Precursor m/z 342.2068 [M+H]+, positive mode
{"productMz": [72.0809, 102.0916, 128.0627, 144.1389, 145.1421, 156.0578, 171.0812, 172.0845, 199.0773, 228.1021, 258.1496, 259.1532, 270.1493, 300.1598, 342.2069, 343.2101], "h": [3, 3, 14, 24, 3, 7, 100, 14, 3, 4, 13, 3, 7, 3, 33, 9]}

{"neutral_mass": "341.1991", "formula": "C21H27NO3", "precursor_ion": "C21H28NO3+", "smiles": "COc1ccc2cccc(CC(=O)N(C(C)C)C3CCOCC3)c2c1", "instrument": "Bruker timsTOF Pro 2", "collision_energy": "20/40/60 eV combined", "ccs": "183.2"}
